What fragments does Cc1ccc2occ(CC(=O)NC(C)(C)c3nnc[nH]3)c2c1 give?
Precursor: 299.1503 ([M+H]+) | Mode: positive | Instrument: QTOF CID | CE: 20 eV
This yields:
299.1495 7
190.0868 10
173.0597 6
145.0654 4
127.0971 3
110.0715 100
